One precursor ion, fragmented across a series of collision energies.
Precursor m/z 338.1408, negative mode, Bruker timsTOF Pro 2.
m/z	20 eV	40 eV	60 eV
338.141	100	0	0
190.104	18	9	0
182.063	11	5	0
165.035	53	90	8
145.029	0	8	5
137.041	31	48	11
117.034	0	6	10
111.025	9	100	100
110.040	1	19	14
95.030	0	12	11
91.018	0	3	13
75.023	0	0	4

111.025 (C6H4FO-) becomes the base peak at high energy, while 338.141 (C17H21FNO5-) holds that role at low energy.
Precursor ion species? [M-H]-
Assign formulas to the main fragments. 190.104 C12H13FN-; 182.063 C9H9FNO2-; 165.035 C9H6FO2-; 137.041 C8H6FO-; 117.034 C8H5O-; 111.025 C6H4FO-; 95.030 C6H4F-; 91.018 C6H3O-
Molecular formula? C17H22FNO5
What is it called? 1-[2-(3-fluorophenoxy)propanoyl]-4-(methoxymethyl)piperidine-4-carboxylic acid
Give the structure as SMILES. COCC1(C(=O)O)CCN(C(=O)C(C)Oc2cccc(F)c2)CC1
